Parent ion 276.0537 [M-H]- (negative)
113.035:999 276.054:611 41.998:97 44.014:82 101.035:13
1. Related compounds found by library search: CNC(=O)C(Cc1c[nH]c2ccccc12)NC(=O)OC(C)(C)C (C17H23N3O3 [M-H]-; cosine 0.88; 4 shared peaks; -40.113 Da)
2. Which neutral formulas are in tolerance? C9H10F3N5S (+0.3 ppm), C11H16FNO2S2 (+1.2 ppm), C13H12ClN3O2 (-3.0 ppm), C5H14Cl2FN7O (-4.0 ppm); 19 CHNOPSFCl formulas within 5 ppm
3. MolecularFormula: C13H12ClN3O2
4. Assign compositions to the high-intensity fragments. 113.035 C4H5N2O2-; 44.014 CH2NO-; 41.998 CNO-
5. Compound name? Necrostatin 2
6. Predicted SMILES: CN1C(=O)NC(Cc2c[nH]c3c(Cl)cccc23)C1=O
7. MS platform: Orbitrap ID-X
8. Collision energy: NCE 20%
